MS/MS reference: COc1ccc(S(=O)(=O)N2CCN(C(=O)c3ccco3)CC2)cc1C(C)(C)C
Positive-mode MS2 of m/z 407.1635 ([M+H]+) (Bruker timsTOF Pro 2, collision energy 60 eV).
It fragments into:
#1 (68.0499, 14) [C4H6N+]
#2 (77.0385, 23) [C6H5+]
#3 (79.0544, 18) [C6H7+]
#4 (83.0604, 10) [C4H7N2+]
#5 (84.0686, 14) [C4H8N2+]
#6 (91.0543, 86) [C7H7+]
#7 (93.0700, 13)
#8 (95.0131, 100) [C5H3O2+]
#9 (103.0542, 8)
#10 (105.0703, 98)
#11 (107.0492, 9) [C7H7O+]
#12 (107.0857, 6)
#13 (112.0392, 7) [C5H6NO2+]
#14 (115.0546, 14)
#15 (117.0699, 16) [C9H9+]
#16 (118.0777, 18) [C9H10+]
#17 (131.0858, 15) [C10H11+]
#18 (133.0653, 26)
#19 (133.1018, 34) [C10H13+]
#20 (136.0894, 5)
